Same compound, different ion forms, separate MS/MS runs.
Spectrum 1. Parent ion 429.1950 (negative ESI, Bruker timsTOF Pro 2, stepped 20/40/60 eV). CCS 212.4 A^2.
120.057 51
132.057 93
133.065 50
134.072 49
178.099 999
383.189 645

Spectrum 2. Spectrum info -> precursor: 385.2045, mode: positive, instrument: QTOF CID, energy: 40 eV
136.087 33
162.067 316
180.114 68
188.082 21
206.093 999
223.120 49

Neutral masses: 384.1968 from 429.1950 as [M+HCOO]-; 384.1972 from 385.2045 as [M+H]+.
Deduce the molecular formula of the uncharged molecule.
C21H25FN4O2
Assign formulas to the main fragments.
from the [M+H]+ precursor, 223.120 C10H15N4O2+; 206.093 C10H12N3O2+; 136.087 C7H10N3+
Any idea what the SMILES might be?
O=C(Nc1ccc(N2CCOCC2)nc1)NC1(c2ccc(F)cc2)CCCC1
